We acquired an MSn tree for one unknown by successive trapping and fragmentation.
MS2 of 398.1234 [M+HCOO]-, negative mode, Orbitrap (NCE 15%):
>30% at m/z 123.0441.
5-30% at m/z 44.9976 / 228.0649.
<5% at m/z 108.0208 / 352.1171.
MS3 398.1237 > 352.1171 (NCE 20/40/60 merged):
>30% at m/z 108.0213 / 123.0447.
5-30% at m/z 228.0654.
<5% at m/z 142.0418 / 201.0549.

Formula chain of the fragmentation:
C21H20NO7- -(CH2O2)-> C20H18NO5-
1. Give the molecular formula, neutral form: C20H19NO5
2. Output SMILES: c1(OCC#CCNC(=O)c2ccc(C(=O)OC)cc2)ccccc1OC
